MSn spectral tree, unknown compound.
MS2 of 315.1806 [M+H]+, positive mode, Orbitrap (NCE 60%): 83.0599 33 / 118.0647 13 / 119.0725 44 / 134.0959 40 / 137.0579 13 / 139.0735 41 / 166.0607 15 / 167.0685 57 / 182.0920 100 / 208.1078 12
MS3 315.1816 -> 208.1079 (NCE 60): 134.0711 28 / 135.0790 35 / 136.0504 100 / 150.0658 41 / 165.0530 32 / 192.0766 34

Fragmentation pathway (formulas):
C17H23N4O2+ -(C7H9N)-> C10H14N3O2+
FORMULA: C17H22N4O2
SMILES: COc1cc(OC)nc(N2CCN(c3cccc(C)c3)CC2)n1
NAME: 4,6-dimethoxy-2-[4-(3-methylphenyl)piperazin-1-yl]pyrimidine
